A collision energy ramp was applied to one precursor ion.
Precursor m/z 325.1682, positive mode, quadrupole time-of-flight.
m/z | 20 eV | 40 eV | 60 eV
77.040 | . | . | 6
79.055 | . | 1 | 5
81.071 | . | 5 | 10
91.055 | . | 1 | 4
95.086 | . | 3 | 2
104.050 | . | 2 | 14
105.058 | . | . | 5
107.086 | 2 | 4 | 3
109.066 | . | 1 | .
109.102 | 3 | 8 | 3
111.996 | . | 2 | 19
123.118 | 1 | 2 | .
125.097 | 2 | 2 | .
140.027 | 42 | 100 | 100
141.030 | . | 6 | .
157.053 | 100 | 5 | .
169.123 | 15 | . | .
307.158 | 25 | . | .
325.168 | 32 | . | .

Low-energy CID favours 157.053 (C7H10ClN2+), whereas high-energy CID favours 140.027 (C7H7ClN+).
How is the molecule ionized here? [M+H]+. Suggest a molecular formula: C17H25ClN2O2. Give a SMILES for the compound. CC(NC(=O)CC1CCOC(C(C)C)C1)c1ccc(Cl)cn1.
